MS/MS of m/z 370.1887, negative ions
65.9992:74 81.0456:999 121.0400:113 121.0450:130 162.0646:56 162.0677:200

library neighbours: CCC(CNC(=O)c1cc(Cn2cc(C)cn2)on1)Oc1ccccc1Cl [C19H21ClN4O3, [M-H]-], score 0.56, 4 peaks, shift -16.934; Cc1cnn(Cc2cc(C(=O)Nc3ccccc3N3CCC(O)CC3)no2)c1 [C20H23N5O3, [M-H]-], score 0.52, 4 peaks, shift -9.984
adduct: [M-H]-
candidate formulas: C19H25N5O3 (+0.6 ppm), C17H30N3O4P (-3.8 ppm), C12H30FN7OS2 (+6.1 ppm), C17H35Cl2NO3 (-9.2 ppm); 49 CHNOPSFCl formulas within 10 ppm
formula: C19H25N5O3
groups: amide, pyrazole
smiles: C=CCNC(=O)C1(NC(=O)c2cc(Cn3cc(C)cn3)on2)CCCCC1
name: 5-[(4-methyl-1H-pyrazol-1-yl)methyl]-N-{1-[(prop-2-en-1-yl)carbamoyl]cyclohexyl}-1,2-oxazole-3-carboxamide
instrument: Bruker timsTOF Pro 2
collision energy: 60 eV
ccs: 200.3
